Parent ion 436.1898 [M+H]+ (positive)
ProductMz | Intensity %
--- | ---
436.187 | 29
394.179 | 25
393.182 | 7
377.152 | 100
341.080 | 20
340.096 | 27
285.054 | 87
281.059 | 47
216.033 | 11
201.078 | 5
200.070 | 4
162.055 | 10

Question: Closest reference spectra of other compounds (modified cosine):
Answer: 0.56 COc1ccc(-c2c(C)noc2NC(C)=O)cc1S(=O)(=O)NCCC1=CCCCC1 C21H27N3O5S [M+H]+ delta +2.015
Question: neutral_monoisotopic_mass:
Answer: 435.1828
Question: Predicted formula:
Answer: C21H29N3O5S
Question: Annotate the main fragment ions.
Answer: 377.152 C19H25N2O4S+; 340.096 C14H18N3O5S+; 281.059 C12H13N2O4S+
Question: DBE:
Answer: 9
Question: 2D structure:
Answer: CCc1noc(NC(C)=O)c1-c1ccc(OC)c(S(=O)(=O)NC2CCCCCC2)c1
Question: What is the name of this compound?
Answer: N-{4-[3-(CYCLOHEPTYLSULFAMOYL)-4-METHOXYPHENYL]-3-ETHYL-1,2-OXAZOL-5-YL}ACETAMIDE
Question: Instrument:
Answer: Orbitrap ID-X
Question: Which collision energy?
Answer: 15% (normalized)
